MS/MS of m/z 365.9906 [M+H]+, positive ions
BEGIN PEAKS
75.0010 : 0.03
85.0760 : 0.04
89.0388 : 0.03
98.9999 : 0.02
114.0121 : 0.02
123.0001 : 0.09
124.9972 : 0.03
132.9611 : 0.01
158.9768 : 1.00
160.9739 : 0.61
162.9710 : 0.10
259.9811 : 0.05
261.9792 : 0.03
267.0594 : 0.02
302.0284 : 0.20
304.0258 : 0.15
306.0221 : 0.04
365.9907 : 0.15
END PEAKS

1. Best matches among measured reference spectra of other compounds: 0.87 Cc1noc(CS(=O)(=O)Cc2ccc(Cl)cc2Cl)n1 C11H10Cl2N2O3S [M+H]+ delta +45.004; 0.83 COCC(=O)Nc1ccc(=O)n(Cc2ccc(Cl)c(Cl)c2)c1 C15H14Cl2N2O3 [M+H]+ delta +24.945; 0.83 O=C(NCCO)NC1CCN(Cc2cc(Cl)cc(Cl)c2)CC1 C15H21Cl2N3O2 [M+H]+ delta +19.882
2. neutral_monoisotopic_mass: 364.9826
3. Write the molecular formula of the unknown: C12H13Cl2N3O2S2
4. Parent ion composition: C12H14Cl2N3O2S2+
5. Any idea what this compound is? 5-[(2,4-dichlorophenyl)methanesulfonyl]-N-propyl-1,3,4-thiadiazol-2-amine
6. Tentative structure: CCCNc1nnc(S(=O)(=O)Cc2ccc(Cl)cc2Cl)s1
7. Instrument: Bruker timsTOF Pro 2
8. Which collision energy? stepped 20/40/60 eV
9. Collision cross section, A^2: 177.9
